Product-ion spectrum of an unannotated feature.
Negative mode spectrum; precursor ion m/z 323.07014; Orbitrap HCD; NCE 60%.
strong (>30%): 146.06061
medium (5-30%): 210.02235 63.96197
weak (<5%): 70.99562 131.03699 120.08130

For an [M-H]- ion, the uncharged species has mass 323.07014 + 1.0073 = 324.0774 Da.
Formula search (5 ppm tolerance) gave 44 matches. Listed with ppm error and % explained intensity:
C9H17ClN6O3S +0.9 ppm, 100%
C12H18F2N2O2S2 -1.1 ppm, 100%
C7H19ClF2N6S2 +1.5 ppm, 94%
C14H16N2O5S -1.8 ppm, 100%
Candidate C14H16N2O5S preferred (-1.8 ppm, RDBE 8); candidates such as C9H17ClN6O3S achieve the same coverage only with more heteroatom kinds.
Explained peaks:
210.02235 C9H8NO3S-, loss of C5H7NO2
146.06061 C9H8NO-, loss of C5H7NO4S
63.96197 O2S-, loss of C14H15N2O3
Annotation: CN1C(=O)Cc2cc(S(=O)(=O)N3CCCC3C(=O)O)ccc21, C14H16N2O5S
